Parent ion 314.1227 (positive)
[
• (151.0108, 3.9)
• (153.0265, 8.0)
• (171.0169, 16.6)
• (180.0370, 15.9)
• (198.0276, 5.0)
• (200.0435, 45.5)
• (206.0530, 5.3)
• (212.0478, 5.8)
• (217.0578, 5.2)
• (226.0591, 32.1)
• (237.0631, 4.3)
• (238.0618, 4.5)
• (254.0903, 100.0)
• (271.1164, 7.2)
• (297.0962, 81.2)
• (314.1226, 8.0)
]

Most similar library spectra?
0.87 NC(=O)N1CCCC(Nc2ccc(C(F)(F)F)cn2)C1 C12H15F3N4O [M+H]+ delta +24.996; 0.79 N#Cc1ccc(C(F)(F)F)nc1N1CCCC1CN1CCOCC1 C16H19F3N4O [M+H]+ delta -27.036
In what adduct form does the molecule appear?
[M+H]+
Formula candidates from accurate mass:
C8H20FN7OS2 (-0.2 ppm), C15H18ClF2N3 (-1.0 ppm), C13H14F3N5O (+1.2 ppm), C11H19N7S2 (+3.5 ppm), C14H23Cl2F2N (-6.8 ppm); 38 CHNOPSFCl formulas within 10 ppm
Elemental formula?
C13H14F3N5O
Formula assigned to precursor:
C13H15F3N5O+
Assign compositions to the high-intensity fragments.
297.0962 C13H12F3N4O+, 254.0903 C12H11F3N3+, 200.0435 C8H5F3N3+
Exam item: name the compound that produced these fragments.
3-{[3-cyano-6-(trifluoromethyl)pyridin-2-yl]amino}piperidine-1-carboxamide
Inferred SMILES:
N#Cc1ccc(C(F)(F)F)nc1NC1CCCN(C(N)=O)C1
Instrument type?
Bruker timsTOF Pro 2
CE:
20/40/60 eV combined
Collision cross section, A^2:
165.7
